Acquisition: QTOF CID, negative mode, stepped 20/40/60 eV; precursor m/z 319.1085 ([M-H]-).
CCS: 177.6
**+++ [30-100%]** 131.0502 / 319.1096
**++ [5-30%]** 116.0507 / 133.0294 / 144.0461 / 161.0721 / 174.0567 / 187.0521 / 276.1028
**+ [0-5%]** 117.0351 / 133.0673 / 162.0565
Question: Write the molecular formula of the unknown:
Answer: C19H16N2O3
Question: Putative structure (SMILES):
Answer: Cc1oc2ccccc2c1C(=O)N1c2ccccc2CC1C(N)=O
